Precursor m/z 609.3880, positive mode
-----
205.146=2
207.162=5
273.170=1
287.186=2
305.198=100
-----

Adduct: [2M+H]+
Neutral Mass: 304.1899
Formula: C16H24N4O2
Precursor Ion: C32H49N8O4+
Fragments: 305.198 C16H25N4O2+; 207.162 C11H19N4+
Smiles: COC1CC1C(=O)N1CCC(c2nnc3n2CCCC3)CC1
Instrument: Bruker timsTOF Pro 2
Collision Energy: 40 eV
Ccs: 241.9
